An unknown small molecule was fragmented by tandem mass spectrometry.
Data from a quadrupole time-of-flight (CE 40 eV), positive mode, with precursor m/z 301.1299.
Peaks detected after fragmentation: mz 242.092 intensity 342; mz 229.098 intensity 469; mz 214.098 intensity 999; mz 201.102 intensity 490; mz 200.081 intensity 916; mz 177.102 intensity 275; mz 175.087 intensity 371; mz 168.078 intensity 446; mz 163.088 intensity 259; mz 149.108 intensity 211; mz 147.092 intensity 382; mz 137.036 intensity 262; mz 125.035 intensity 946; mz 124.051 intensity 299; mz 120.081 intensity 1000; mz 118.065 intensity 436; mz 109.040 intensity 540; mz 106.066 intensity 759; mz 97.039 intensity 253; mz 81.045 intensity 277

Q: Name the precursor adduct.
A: [M+H]+
Q: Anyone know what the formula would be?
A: C15H16N4O3
Q: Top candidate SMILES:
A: O=C(Cc1nnc(C)o1)N1CCN(c2ccccc2)C(=O)C1
